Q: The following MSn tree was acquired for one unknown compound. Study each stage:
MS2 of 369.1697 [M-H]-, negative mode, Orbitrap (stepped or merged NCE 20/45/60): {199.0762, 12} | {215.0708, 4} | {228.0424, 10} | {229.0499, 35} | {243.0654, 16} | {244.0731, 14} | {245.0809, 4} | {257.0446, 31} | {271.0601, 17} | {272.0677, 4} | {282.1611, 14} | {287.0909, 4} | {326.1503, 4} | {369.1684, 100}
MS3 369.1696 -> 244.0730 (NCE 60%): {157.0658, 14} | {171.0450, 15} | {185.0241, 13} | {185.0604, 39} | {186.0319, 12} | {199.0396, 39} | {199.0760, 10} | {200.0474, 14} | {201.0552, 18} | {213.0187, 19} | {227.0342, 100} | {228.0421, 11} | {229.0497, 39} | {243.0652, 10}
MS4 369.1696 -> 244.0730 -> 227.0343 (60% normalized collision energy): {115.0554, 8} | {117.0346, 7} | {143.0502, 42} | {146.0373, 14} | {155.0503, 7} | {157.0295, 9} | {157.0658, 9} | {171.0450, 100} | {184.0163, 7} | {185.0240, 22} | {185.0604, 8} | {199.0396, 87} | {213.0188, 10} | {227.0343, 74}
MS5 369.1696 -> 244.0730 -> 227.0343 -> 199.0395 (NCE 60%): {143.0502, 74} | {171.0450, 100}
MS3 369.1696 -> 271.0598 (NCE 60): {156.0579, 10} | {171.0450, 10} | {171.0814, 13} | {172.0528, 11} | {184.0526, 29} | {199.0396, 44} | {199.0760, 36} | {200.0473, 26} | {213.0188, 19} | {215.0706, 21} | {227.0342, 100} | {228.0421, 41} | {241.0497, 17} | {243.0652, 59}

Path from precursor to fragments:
C22H25O5- -(C8H13O)-> C14H12O4- -(CH5)-> C13H7O4- -(CO)-> C12H7O3-
C22H25O5- -(C7H14)-> C15H11O5-
Molecular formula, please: C22H26O5
Output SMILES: COC1=C(C)C(=O)c2c(cc(O)c3c2OC(C)C3(C)CCC=C(C)C)C1=O
Name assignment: Furaquinocin C
